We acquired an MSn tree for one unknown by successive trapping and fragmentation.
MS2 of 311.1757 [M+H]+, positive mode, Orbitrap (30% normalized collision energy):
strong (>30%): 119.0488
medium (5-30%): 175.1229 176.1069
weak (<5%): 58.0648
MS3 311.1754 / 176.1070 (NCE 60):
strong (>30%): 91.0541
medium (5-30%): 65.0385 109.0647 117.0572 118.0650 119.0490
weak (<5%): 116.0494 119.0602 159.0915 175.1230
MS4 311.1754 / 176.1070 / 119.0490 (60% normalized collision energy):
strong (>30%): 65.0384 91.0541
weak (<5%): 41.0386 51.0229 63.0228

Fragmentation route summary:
C19H23N2O2+, minus C8H9NO gives C11H14NO+, minus C3H7N gives C8H7O+
FORMULA	C19H22N2O2
SMILES	O=C(NCC(C)NC(=O)c1ccccc1C)c1ccccc1C
